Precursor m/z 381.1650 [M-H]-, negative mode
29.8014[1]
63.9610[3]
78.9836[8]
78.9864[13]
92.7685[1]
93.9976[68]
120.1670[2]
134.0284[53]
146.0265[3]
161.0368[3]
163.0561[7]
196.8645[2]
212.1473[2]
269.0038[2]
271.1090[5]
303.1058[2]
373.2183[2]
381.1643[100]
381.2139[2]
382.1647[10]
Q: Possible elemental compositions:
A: C9H25F3N8O3S (+0.1 ppm), C19H27FN2O3S (-1.0 ppm), C13H27ClF4N4O2 (-9.4 ppm), C10H23F5N8S (+9.5 ppm), C16H31FN2O3S2 (-9.8 ppm); 90 CHNOPSFCl formulas within 10 ppm
Q: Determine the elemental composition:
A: C19H27FN2O3S
Q: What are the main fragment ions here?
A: 134.0284 C4H8NO2S-; 93.9976 CH4NO2S-; 78.9864 CH3O2S-
Q: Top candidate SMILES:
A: CS(=O)(=O)NC1CCN(C(=O)C2(Cc3cccc(F)c3)CCCCC2)C1
Q: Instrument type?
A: Bruker timsTOF Pro 2
Q: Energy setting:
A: 40 eV
Q: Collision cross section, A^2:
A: 198.2
